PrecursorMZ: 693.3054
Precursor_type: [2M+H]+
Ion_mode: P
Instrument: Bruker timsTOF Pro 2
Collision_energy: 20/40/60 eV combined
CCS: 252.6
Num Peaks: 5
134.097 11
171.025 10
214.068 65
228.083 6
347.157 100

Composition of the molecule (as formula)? C19H20F2N2O2. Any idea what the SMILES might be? c1ccc(C2CN(C)CCN2C(=O)c2ccc(OC(F)F)cc2)cc1.
